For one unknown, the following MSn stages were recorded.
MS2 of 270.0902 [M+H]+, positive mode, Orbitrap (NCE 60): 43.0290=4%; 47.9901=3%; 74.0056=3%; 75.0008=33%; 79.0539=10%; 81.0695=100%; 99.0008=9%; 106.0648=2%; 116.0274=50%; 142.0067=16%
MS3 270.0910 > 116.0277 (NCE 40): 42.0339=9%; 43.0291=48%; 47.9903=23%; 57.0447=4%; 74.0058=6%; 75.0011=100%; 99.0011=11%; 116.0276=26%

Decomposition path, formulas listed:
C11H16N3O3S+ -(C8H10O3)-> C3H6N3S+
Which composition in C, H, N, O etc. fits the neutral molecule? C11H15N3O3S
Molecular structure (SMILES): Cc1nnc(NC(=O)C2CCCCC2C(=O)O)s1
